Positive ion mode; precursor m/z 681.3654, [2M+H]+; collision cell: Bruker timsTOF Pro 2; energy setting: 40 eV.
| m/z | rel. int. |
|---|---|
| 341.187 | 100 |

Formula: C20H24N2O3
